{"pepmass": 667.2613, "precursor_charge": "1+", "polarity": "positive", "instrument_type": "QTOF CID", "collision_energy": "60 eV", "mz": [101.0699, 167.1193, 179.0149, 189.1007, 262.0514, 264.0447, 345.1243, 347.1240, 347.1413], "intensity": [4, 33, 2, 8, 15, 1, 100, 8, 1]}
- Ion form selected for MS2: [2M+Na]+
- Exact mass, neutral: 322.1351
- Product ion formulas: 345.1243 C16H22N2NaO3S+, 262.0514 C11H13NNaO3S+, 189.1007 C9H14N2NaO+, 167.1193 C9H15N2O+, 101.0699 C4H9N2O+
- MolecularFormula: C16H22N2O3S
- SMILES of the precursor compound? C1C=CCC1NC(=O)NC(C)CS(=O)(=O)c1ccc(C)cc1
